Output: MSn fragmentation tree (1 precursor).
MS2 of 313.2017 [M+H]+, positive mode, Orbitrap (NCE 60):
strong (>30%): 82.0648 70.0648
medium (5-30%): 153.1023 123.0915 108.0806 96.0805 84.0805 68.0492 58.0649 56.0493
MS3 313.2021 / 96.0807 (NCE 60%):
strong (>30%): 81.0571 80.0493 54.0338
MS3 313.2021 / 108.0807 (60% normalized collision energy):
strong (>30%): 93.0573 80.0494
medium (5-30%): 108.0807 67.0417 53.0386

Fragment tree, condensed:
C18H25N4O+, minus C12H15N3O gives C6H10N+
C18H25N4O+, minus C11H15N3O gives C7H10N+
{"formula": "C18H24N4O", "smiles": "CC(C)c1nc2ccccc2n1C1CN(C2CCCNC2=O)C1"}
